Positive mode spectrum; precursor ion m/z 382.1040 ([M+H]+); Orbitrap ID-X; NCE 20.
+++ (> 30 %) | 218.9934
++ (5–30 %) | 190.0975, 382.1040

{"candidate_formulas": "C20H19N3OS2 (-0.6 ppm), C15H11F4N7O (+1.6 ppm), C12H24Cl2F2N3O2P (+4.2 ppm); 73 CHNOPSFCl formulas within 5 ppm", "formula": "C20H19N3OS2", "precursor_ion": "C20H20N3OS2+", "smiles": "O=C(c1cc2c(s1)-c1ccsc1CC2)N1CCN(c2ccccn2)CC1"}
